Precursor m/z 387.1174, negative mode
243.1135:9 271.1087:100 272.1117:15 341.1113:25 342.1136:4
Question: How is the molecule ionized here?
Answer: [M+HCOO]-
Question: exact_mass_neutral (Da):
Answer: 342.1191
Question: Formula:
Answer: C16H17F3N2O3
Question: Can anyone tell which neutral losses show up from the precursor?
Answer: CH2O2 (formic acid from the adduct) to 341.1113
Question: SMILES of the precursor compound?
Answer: O=C1CCCN1Cc1ccc(C(=O)N2CC(O)(C(F)(F)F)C2)cc1
Question: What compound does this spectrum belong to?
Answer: 1-({4-[3-hydroxy-3-(trifluoromethyl)azetidine-1-carbonyl]phenyl}methyl)pyrrolidin-2-one
Question: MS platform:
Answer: Bruker timsTOF Pro 2
Question: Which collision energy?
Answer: 20 eV
Question: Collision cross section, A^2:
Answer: 186.2
